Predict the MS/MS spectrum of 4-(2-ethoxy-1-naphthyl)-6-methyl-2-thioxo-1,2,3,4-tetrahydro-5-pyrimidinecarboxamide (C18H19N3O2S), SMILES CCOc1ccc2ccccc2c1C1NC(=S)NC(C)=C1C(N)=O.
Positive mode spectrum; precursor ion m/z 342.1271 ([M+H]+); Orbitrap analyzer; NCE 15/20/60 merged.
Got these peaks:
<5%	267.1255 [C17H17NO2+] 155.0272 [C6H7N2OS+] 44.0495
5-30%	342.1269 [C18H20N3O2S+] 283.1445 [C17H19N2O2+] 238.0865 [C15H12NO2+] 200.1070 [C13H14NO+] 193.0650 172.0759 [C11H10NO+] 169.0430 165.0700 [C13H9+] 153.0117 [C6H5N2OS+] 125.0168 [C5H5N2S+]
>30%	266.1177 [C17H16NO2+] 221.0601 [C15H9O2+] 170.0381 [C6H8N3OS+]
